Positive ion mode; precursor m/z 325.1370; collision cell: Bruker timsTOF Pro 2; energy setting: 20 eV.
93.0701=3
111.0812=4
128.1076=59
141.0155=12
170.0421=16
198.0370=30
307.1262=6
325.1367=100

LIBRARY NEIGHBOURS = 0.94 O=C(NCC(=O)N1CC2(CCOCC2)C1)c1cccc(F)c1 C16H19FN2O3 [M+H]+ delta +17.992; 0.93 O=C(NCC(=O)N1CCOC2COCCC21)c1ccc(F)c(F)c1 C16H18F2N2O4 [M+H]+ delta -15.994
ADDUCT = [M+H]+
CANDIDATE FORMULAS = C19H20N2OS (+0.3 ppm), C14H23F2O4P (-1.5 ppm), C15H23ClF2O3 (-2.0 ppm), C16H18F2N2O3 (+3.6 ppm), C9H21FN8S2 (-5.4 ppm); 50 CHNOPSFCl formulas within 10 ppm
FORMULA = C16H18F2N2O3
PRECURSOR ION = C16H19F2N2O3+
GROUPS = amide; benzene ring; aryl fluoride
NAME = 3,5-difluoro-N-(2-{7-oxa-2-azaspiro[3.5]nonan-2-yl}-2-oxoethyl)benzamide
SMILES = O=C(NCC(=O)N1CC2(CCOCC2)C1)c1cc(F)cc(F)c1
